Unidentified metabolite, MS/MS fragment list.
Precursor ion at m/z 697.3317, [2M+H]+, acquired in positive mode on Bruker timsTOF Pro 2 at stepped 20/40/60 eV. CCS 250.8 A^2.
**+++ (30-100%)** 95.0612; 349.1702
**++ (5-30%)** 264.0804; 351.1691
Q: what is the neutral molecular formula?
C17H24N4O2S
Putative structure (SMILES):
Cc1ccc(S(=O)(=O)N2CCCCC2)cc1NCc1nccn1C
